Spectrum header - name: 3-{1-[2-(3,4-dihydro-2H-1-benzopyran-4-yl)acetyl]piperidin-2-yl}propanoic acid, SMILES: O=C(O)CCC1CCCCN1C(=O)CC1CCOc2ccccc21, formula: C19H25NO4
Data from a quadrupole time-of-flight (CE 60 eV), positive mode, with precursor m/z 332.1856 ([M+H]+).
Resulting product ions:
m/e:
140.108, 105.071, 133.066, 103.055, 79.055, 77.039, 122.097, 131.050, 138.092, 81.071, 84.045, 91.054
relative abundance:
999, 882, 410, 163, 128, 115, 66, 61, 60, 47, 45, 37
CCS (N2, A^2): 174.6
